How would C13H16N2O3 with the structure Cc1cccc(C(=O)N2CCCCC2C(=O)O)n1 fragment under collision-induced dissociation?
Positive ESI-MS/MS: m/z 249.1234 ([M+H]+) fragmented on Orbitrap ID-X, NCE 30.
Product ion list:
203.118 ... 100
110.060 ... 64
84.080 ... 50
138.055 ... 43
249.123 ... 8
92.049 ... 7
120.044 ... 4
